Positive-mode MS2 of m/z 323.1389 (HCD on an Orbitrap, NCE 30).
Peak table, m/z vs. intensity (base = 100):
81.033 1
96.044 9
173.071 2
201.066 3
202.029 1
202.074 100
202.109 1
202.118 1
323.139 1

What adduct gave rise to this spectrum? [M+H]+. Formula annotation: C19H18N2O3. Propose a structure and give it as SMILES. Cc1ccc(C)c(OCc2ccc(C(=O)Nc3ccncc3)o2)c1.
